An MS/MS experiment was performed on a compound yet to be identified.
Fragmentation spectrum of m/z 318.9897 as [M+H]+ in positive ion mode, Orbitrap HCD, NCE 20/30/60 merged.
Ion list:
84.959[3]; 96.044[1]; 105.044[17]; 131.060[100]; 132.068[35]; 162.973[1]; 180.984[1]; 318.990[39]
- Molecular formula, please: C14H11BrN2S
- What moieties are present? thioether, benzene ring, pyridine, imidazole, aryl bromide
- Structural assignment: Brc1ccc(SCc2cn3ccccc3n2)cc1
